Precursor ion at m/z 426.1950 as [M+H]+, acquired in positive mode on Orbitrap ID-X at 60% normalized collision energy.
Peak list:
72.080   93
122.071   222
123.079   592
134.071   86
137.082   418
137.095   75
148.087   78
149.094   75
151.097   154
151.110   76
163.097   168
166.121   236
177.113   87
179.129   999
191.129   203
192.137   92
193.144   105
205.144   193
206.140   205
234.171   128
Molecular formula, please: C22H27N5O2S. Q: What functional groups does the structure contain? aniline nitrogen; sulfonamide; benzene ring; piperazine. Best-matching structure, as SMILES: CCN(CC)c1ccc(N2CCN(S(=O)(=O)c3ccc4ccccc4c3)CC2)nn1.
